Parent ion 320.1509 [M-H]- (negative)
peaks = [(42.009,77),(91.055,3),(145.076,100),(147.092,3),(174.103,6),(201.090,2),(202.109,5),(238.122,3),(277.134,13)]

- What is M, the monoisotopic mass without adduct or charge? 321.1590
- Give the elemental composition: C18H19N5O
- What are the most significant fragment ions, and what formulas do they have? 202.109 C10H12N5-; 91.055 C7H7-
- What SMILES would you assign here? Cc1ccc(-n2nnnc2CNC(=O)Cc2ccccc2)cc1C
- Which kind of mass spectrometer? Orbitrap ID-X
- Energy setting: NCE 30
